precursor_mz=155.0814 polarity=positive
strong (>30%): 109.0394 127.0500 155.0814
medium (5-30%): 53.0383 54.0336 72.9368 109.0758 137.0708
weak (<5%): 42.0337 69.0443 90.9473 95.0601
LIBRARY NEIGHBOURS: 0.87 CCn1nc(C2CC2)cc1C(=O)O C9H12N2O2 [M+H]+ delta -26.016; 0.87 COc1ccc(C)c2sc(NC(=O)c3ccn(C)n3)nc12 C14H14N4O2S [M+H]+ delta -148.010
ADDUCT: [M+H]+
NEUTRAL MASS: 154.0742
FORMULA: C7H10N2O2
FRAGMENTS: 137.0708 C7H9N2O+, 127.0500 C5H7N2O2+, 109.0758 C6H9N2+, 109.0394 C5H5N2O+, 95.0601 C5H7N2+
NEUTRAL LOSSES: H2O (water) to 137.0708; C2H4 (ethylene) to 127.0500; CH2O2 (formic acid (or H2O + CO)) to 109.0758
SMILES: CCn1nc(C(=O)O)cc1C
INSTRUMENT: Orbitrap ID-X
COLLISION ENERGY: 45% (normalized)
